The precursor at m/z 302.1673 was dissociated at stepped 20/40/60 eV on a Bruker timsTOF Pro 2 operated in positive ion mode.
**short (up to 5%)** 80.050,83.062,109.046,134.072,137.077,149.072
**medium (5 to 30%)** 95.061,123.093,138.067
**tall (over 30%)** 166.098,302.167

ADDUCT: [M+H]+
NEUTRAL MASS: 301.1590
PRECURSOR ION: C17H21FN3O+
FRAGMENTS: 166.098 C8H12N3O+, 138.067 C6H8N3O+, 109.046 C7H6F+
DIAGNOSTIC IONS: 109.046 = fluorobenzyl
FORMULA: C17H20FN3O
RDBE: 9
GROUPS: amide; benzene ring; pyrazole; aryl fluoride
SMILES: c1(C(C)(C)NC(=O)c2cc(C3CC3)n(C)n2)ccccc1F
NAME: 5-cyclopropyl-N-[2-(2-fluorophenyl)propan-2-yl]-1-methyl-1H-pyrazole-3-carboxamide
